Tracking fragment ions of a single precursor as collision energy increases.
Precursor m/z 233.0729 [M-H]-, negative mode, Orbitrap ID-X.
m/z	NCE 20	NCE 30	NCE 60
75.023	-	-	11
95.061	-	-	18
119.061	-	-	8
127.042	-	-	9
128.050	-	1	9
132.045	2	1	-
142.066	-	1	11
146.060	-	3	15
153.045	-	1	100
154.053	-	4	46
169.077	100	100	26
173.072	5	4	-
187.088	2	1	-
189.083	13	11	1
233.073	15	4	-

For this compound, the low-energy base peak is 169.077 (C11H9N2-) and the high-energy base peak is 153.045 (C10H5N2-).
{"formula": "C12H11FN2O2", "smiles": "Cc1cc(C)n(-c2ccc(C(=O)O)cc2F)n1", "name": "4-(3,5-dimethyl-1H-pyrazol-1-yl)-3-fluorobenzoic acid"}
